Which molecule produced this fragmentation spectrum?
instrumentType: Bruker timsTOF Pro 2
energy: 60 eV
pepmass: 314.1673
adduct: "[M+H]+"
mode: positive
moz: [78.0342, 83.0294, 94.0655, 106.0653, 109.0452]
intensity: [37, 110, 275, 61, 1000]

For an [M+H]+ ion, the uncharged species has mass 314.1673 - 1.0073 = 313.1600 Da.
27 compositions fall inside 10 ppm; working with C18H20FN3O (+3.1 ppm; RDBE 10).
Main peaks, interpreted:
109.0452 C7H6F+, loss of C11H15N3O; fluorobenzyl
106.0653 C7H8N+, loss of C11H13FN2O
94.0655 C6H8N+, loss of C12H13FN2O
78.0342 C5H4N+, loss of C13H17FN2O
These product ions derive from C(=O)(NC1CC1)N(CCc1ccccn1)Cc1ccc(F)cc1, molecular formula C18H20FN3O.
